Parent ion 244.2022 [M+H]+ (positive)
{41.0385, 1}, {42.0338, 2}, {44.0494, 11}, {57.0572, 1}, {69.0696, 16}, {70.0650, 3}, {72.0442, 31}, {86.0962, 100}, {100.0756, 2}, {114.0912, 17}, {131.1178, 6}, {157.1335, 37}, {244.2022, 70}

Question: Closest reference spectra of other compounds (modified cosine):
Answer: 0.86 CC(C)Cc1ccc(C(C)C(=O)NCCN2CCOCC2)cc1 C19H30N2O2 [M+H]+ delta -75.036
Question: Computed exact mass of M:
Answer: 243.1947
Question: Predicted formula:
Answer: C12H25N3O2
Question: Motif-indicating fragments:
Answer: 100.0756 = methylene-morpholinium; 86.0962 = leucine/isoleucine immonium
Question: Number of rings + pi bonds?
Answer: 2
Question: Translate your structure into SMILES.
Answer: CCC(C)C(N)C(=O)NCCN1CCOCC1
Question: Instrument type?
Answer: Orbitrap ID-X, MSn scans merged into one pseudo-MS2
Question: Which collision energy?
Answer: NCE 20/30/40/60 merged
